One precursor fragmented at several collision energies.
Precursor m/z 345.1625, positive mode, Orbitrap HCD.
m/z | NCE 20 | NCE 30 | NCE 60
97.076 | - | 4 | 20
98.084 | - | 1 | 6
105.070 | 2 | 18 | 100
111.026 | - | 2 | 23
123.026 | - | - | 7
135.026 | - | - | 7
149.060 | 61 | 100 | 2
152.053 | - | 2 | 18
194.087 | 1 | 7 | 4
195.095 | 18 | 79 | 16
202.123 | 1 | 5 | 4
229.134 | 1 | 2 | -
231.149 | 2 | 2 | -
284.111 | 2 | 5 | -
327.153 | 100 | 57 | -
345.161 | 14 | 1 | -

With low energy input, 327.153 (C19H23N2OS+) is the prominent product ion; with high energy input, 105.070 (C8H9+) is.
1. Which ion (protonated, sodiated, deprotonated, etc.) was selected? [M+H]+
2. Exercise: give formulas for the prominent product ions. 327.153 C19H23N2OS+; 195.095 C10H15N2S+; 152.053 C8H10NS+; 111.026 C6H7S+; 105.070 C8H9+; 97.076 C5H9N2+
3. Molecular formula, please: C19H24N2O2S
4. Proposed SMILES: Cc1cccc(CC(=O)N2CCN(CC(O)c3cccs3)CC2)c1
